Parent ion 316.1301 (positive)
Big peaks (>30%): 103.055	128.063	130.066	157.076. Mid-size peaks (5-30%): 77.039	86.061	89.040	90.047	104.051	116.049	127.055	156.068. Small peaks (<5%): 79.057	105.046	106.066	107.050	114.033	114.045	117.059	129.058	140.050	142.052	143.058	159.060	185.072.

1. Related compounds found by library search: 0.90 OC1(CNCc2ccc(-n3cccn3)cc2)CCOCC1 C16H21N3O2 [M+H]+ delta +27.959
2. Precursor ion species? [M+H]+
3. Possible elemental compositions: C19H16F3N (-2.1 ppm), C16H17N3O4 (+2.9 ppm), C11H23F2N3OS2 (-7.1 ppm); 44 CHNOPSFCl formulas within 10 ppm
4. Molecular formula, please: C16H17N3O4
5. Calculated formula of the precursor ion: C16H18N3O4+
6. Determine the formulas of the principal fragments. 157.076 C10H9N2+; 130.066 C9H8N+; 103.055 C8H7+
7. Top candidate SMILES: O=C(O)C1COCCN1C(=O)Cc1ccc(-n2cccn2)cc1
8. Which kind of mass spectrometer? Bruker timsTOF Pro 2
9. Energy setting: 60 eV
10. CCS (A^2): 178.5
